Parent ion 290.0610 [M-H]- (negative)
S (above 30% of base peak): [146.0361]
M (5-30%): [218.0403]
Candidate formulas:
C13H10F5NO (+0.1 ppm), C8H16F2NO6P (-0.2 ppm), C13H13N3O3S (+1.8 ppm), C9H19ClFNO4S (-8.4 ppm); 49 CHNOPSFCl formulas within 10 ppm
Formula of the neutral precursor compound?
C13H13N3O3S
What's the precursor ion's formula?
C13H12N3O3S-
Fragmentation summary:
218.0403 C10H8N3OS-
Fragment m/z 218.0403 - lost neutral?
C3H4O2
Candidate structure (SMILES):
CCOC(=O)c1sc(NC(=O)c2cccnc2)nc1C
MS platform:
Bruker timsTOF Pro 2
Which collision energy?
40 eV
Collision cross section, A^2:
168.9
